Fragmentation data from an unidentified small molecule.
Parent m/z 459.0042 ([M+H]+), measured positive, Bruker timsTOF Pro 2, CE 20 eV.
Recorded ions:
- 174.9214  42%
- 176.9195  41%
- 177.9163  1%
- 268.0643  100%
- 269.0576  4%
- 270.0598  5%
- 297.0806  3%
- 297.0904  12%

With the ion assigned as [M+H]+, the free molecule has mass 459.0042 - 1.0073 = 457.9969.
Allowing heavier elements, C17H19BrN2O4S2 fits at -0.1 ppm (RDBE 9).
Main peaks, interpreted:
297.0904 C13H17N2O4S+, loss of C4H3BrS
269.0576 C11H13N2O4S+, loss of C6H7BrS
268.0643 C12H14NO4S+, loss of C5H6BrNS
174.9214 C5H4BrS+, loss of C12H16N2O4S
Substructures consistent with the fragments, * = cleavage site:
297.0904 *CNC(=O)c1ccc(C)c(S(=O)(=O)N2CCOCC2)c1
269.0576 *NC(=O)c1ccc(*)c(S(=O)(=O)N2CCOCC2)c1
268.0643 *C(=O)c1ccc(C)c(S(=O)(=O)N2CCOCC2)c1
174.9214 *Cc1ccc(Br)s1
All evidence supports C17H19BrN2O4S2 with the connectivity Cc1ccc(C(=O)NCc2ccc(Br)s2)cc1S(=O)(=O)N1CCOCC1.
